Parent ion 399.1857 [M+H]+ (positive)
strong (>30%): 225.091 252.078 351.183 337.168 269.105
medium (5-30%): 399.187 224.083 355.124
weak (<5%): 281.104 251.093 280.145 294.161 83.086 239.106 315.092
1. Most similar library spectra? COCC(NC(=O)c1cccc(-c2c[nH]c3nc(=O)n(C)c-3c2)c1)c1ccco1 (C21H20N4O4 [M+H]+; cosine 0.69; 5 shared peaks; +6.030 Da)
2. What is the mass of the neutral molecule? 398.1776
3. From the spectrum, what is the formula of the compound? C21H26N4O2S
4. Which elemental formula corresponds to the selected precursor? C21H27N4O2S+
5. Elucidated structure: CCC(CC)(CNC(=O)c1cccc(-c2c[nH]c3nc(=O)n(C)c-3c2)c1)SC
6. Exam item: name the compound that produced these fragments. N-[2-ethyl-2-(methylsulfanyl)butyl]-3-{1-methyl-2-oxo-1H,2H,4H-imidazo[4,5-b]pyridin-6-yl}benzamide
7. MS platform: Bruker timsTOF Pro 2
8. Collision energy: 40 eV
9. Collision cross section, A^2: 215.5
